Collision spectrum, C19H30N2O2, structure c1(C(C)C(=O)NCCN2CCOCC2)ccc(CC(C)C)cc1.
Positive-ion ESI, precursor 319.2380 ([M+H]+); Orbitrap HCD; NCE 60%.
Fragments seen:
strong (>30%): 161.1324 232.1698
medium (5-30%): 44.0495 57.0698 72.0443 105.0697 114.0912 119.0854 165.1134
weak (<5%): 91.0542 122.0713
